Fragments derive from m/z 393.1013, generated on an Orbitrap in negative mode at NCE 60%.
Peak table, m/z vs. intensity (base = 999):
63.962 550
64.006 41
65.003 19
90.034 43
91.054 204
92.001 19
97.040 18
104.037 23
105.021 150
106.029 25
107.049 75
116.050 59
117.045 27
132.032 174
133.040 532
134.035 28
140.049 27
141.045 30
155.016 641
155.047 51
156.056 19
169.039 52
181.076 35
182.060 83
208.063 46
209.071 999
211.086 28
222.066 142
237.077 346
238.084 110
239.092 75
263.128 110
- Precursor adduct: [M-H]-
- So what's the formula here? C20H18N4O3S
- Structure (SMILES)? Cc1ccc(S(=O)(=O)c2c(Nc3ccccc3)[nH]n3c(=O)cc(C)nc23)cc1
